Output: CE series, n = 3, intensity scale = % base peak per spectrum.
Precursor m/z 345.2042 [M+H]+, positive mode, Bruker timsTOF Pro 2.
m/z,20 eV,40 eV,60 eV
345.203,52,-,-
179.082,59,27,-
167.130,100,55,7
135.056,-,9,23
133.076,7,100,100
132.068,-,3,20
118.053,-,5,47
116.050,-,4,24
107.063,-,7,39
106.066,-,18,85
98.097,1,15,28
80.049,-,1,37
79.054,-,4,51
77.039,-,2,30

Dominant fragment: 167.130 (C8H15N4+) at low energy, 133.076 (C8H9N2+) at high energy.
FRAGMENTS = 179.082 C9H11N2O2+; 167.130 C8H15N4+; 135.056 C7H7N2O+; 133.076 C8H9N2+; 132.068 C8H8N2+; 118.053 C7H6N2+; 116.050 C8H6N+; 106.066 C7H8N+
FORMULA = C17H24N6O2
SMILES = [nH]1cc(C(=O)N2CCCC(Cn3ccnn3)C2)c(C2CCOCC2)n1
